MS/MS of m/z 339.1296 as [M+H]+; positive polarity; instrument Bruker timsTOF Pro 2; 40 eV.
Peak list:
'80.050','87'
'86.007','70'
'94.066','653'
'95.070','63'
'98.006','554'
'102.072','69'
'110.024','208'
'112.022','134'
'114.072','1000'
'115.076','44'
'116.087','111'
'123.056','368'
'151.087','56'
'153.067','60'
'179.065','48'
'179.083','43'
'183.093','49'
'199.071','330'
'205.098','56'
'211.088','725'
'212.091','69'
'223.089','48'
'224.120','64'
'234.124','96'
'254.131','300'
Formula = C15H19FN4O2S
Groups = amide, tertiary amine, pyrrolidine, thiazole
Smiles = Cc1cc(C(=O)N(C)CC2CC(F)CN2Cc2nccs2)no1
